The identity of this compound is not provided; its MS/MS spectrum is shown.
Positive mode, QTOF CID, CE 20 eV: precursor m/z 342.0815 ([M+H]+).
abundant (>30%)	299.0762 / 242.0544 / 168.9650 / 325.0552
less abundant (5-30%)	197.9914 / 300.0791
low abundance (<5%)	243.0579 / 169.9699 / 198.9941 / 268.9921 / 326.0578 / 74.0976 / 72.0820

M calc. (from [M+H]+): 342.0815 - 1.0073 = 341.0742 Da
Allowing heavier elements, C14H20BrN3O2 fits at +1.0 ppm (RDBE 6).
Explaining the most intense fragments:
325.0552 C14H18BrN2O2+, loss of ammonia (H3N)
299.0762 C13H20BrN2O+, loss of isocyanic acid (CHNO)
242.0544 C11H17BrN+, loss of C3H4N2O2
197.9914 C8H9BrN+, loss of C6H12N2O2
168.9650 C7H6Br+, loss of C7H15N3O2
Structural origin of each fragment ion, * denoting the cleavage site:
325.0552 *C(=O)NCC(=O)N(Cc1ccccc1Br)CC(C)C
299.0762 *NCC(=O)N(Cc1ccccc1Br)CC(C)C
242.0544 *N(Cc1ccccc1Br)CC(C)C
197.9914 *CN(*)Cc1ccccc1Br
Result: N-[(2-bromophenyl)methyl]-2-(carbamoylamino)-N-(2-methylpropyl)acetamide | C14H20BrN3O2 | CC(C)CN(Cc1ccccc1Br)C(=O)CNC(N)=O
